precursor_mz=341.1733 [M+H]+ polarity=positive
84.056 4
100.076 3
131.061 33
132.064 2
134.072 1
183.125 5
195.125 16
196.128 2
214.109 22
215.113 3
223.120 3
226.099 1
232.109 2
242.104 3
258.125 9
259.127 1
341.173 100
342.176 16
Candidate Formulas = C15H33O2PS2 (+0.2 ppm), C19H26F2OS (-3.6 ppm), C17H20N6O2 (+3.7 ppm), C21H24O4 (-4.2 ppm), C14H24N6O2S (-6.2 ppm); 45 CHNOPSFCl formulas within 10 ppm
Formula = C17H20N6O2
Fragments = 258.125 C14H16N3O2+, 195.125 C9H15N4O+, 183.125 C8H15N4O+, 131.061 C8H7N2+, 84.056 C3H6N3+
Groups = amide, methoxy, benzene ring, pyrrolidine, pyrazole
Smiles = COC1CC(c2nncn2C)N(C(=O)Cn2ncc3ccccc32)C1
Instrument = Bruker timsTOF Pro 2
Collision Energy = 20 eV
Ccs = 253.5
